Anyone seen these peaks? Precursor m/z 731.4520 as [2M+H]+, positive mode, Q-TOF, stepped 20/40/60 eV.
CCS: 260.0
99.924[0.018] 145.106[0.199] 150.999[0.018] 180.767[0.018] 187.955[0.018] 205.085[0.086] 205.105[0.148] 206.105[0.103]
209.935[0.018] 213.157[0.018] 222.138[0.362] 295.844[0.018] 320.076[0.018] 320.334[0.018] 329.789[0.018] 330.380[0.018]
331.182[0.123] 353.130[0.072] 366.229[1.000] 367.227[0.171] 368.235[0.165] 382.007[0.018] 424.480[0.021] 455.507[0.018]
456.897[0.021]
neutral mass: 365.2216
formula: C21H27N5O
precursor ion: C42H55N10O2+
fragments: 366.229 C21H28N5O+; 206.105 C9H12N5O+
smiles: CC1CCC(NC(=O)NC2CCN(c3cccnn3)CC2)c2ccccc21
